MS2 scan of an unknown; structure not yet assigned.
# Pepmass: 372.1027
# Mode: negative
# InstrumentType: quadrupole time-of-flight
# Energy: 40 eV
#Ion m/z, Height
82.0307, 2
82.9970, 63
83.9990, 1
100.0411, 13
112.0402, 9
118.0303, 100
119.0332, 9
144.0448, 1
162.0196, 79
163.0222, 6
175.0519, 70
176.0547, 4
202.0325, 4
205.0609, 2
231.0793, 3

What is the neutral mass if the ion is [M-H]-? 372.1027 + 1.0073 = 373.1100 Da.
Formula: C18H19N3O4S, +0.9 ppm, RDBE 11 (one of 112 candidates at 10 ppm).
Here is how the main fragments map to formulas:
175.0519 C9H7N2O2-, loss of C9H11NO2S
118.0303 C7H4NO-, loss of C11H14N2O3S
112.0402 C5H6NO2-, loss of C13H12N2O2S
100.0411 C4H6NO2-, loss of C14H12N2O2S
82.9970 C4H3S-, loss of C14H15N3O4
What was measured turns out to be CNC(=O)C1CN(C(=O)c2cccc(NC(=O)c3cccs3)c2)CCO1, i.e. C18H19N3O4S.
